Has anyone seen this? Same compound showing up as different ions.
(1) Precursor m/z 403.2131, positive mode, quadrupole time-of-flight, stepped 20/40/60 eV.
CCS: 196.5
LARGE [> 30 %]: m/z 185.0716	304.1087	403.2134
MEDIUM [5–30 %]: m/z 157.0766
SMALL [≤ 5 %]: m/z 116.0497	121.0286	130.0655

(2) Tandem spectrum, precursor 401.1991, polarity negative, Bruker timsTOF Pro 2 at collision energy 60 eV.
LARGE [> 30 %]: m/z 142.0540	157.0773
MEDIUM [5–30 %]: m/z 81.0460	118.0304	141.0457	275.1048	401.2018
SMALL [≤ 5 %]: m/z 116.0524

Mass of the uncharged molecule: 402.2058 from 403.2131 as [M+H]+; 402.2064 from 401.1991 as [M-H]-.
{"formula": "C24H26N4O2", "fragments": "from the [M+H]+ precursor, 304.1087 C18H14N3O2+; 185.0716 C11H9N2O+; 157.0766 C10H9N2+; 116.0497 C8H6N+", "smiles": "Cc1ccn(-c2ccc(C(=O)Nc3ccc(C(=O)N4CCC(C)CC4)cc3)cc2)n1"}
